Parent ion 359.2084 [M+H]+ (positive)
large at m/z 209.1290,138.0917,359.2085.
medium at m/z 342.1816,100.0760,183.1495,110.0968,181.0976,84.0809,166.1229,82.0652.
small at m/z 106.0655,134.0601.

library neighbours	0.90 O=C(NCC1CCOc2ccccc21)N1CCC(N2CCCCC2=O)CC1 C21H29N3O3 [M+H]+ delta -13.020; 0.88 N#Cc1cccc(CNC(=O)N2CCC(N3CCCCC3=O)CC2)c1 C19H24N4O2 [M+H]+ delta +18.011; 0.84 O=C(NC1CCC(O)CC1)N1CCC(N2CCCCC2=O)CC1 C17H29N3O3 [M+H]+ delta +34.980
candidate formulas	C19H26N4O3 (+1.8 ppm), C11H31ClN8OS (-5.3 ppm), C16H30N4O3S (-7.6 ppm), C13H31ClN4O5 (+7.9 ppm); 45 CHNOPSFCl formulas within 10 ppm
formula	C19H26N4O3
fragments	342.1816 C19H24N3O3+; 209.1290 C11H17N2O2+; 183.1495 C10H19N2O+; 181.0976 C9H13N2O2+; 138.0917 C8H12NO+; 110.0968 C7H12N+; 100.0760 C5H10NO+; 84.0809 C5H10N+
neutral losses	H3N (ammonia) to 342.1816
smiles	NC(=O)c1ccc(CNC(=O)N2CCC(N3CCCCC3=O)CC2)cc1
name	N-[(4-carbamoylphenyl)methyl]-2-oxo-[1,4'-bipiperidine]-1'-carboxamide
instrument	Bruker timsTOF Pro 2
collision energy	20/40/60 eV combined
ccs	179.5
